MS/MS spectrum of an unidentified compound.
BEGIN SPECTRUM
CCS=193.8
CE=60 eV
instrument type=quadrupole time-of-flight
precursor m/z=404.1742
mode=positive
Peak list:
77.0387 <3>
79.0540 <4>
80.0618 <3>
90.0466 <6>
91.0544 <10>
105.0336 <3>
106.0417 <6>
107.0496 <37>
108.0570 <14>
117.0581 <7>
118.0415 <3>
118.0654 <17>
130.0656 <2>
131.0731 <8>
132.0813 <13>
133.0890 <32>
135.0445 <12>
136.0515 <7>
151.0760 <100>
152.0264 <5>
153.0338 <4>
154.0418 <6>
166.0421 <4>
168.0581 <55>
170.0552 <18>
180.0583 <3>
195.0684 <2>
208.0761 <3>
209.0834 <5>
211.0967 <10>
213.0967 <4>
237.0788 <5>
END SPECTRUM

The [M+H]+ assignment implies a neutral mass of 404.1742 - 1.0073 = 403.1669 Da.
112 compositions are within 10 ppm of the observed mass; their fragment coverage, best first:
C13H26N9O2PS +0.4 ppm, 97%
C16H23F2N5O5 +0.5 ppm, 97%
C21H26ClN3O3 +1.6 ppm, 95%
NOTE: C21H26ClN3O3 and C16H23F2N5O5 tie on coverage -> reporting C21H26ClN3O3 (+1.6 ppm, RDBE 10)
Annotated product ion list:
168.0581 C9H11ClN+, loss of C12H16N2O3
151.0760 C9H11O2+, loss of C12H16ClN3O
135.0445 C8H7O2+, loss of C13H20ClN3O
133.0890 C9H11N+, loss of C12H16ClN2O3
132.0813 C9H10N+, loss of C12H17ClN2O3
131.0731 C9H9N+, loss of C12H18ClN2O3
118.0654 C8H8N+, loss of C13H19ClN2O3
107.0496 C7H7O+, loss of C14H20ClN3O2; hydroxybenzyl
91.0544 C7H7+, loss of C14H20ClN3O3; benzyl/tropylium
Substructure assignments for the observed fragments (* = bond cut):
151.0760 *Cc1ccc(OC)c(OC)c1
135.0445 *c1ccc(OC)c(OC)c1
91.0544 *c1ccc(C)c(*)c1
Structure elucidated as COc1ccc(CNC(=O)N2CCN(c3cc(Cl)ccc3C)CC2)cc1OC; its formula is C21H26ClN3O3.
